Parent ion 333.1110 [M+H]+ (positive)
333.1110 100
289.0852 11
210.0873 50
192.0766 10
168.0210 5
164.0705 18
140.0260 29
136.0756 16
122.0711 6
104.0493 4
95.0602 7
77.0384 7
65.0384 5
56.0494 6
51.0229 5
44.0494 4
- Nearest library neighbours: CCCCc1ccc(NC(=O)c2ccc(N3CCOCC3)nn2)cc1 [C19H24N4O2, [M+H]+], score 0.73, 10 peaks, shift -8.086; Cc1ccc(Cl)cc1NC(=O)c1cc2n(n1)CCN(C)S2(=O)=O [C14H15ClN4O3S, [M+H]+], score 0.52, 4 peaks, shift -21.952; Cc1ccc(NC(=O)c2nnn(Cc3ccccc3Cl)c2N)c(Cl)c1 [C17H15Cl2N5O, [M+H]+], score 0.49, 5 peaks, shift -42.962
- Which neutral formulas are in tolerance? C22H17FS (+0.7 ppm), C16H17ClN4O2 (-0.8 ppm), C13H20N2O6S (-1.5 ppm), C10H21FN2O7S (-4.9 ppm); 40 CHNOPSFCl formulas within 5 ppm
- Elemental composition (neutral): C16H17ClN4O2
- Which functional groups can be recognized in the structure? amide; benzene ring; morpholine; aryl chloride
- Assigned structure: Clc1cc(NC(=O)c2ccc(N3CCOCC3)nn2)ccc1C
- MS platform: Orbitrap ID-X, MSn scans merged into one pseudo-MS2
- CE: NCE 20/40/45/60 merged
